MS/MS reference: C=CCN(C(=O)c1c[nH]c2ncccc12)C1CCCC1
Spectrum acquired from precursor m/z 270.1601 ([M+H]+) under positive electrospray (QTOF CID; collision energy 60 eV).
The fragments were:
| m/z | rel. int. | ion |
|---|---|---|
| 90.0342 | 166 | C6H4N+ |
| 91.0419 | 141 | C6H5N+ |
| 92.0499 | 353 | C6H6N+ |
| 102.0345 | 75 | C7H4N+ |
| 117.0452 | 494 | C7H5N2+ |
| 118.0528 | 728 | C7H6N2+ |
| 119.0607 | 999 | C7H7N2+ |
| 131.0608 | 78 |  |
| 144.0564 | 87 | C8H6N3+ |
| 145.0401 | 442 | C8H5N2O+ |
| 145.0766 | 30 |  |
| 147.0557 | 83 | C8H7N2O+ |
| 155.0612 | 23 |  |
| 157.0760 | 38 |  |
| 186.0664 | 78 | C10H8N3O+ |
| 200.0824 | 29 | C11H10N3O+ |
CCS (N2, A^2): 168.3
